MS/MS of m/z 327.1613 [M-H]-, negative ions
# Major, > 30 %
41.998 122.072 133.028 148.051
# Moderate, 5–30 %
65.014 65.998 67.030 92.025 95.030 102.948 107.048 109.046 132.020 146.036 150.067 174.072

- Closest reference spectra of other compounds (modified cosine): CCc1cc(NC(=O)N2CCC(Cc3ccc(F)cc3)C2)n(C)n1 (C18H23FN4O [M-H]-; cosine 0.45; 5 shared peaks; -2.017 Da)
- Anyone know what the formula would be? C18H21FN4O
- Substructure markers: 41.998 = cyanate
- Calc. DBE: 10
- Structure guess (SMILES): CCc1ncc(NC(=O)N2CCC(Cc3ccc(F)cc3)C2)cn1
- Instrument: Orbitrap ID-X
- Energy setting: 60% (normalized)
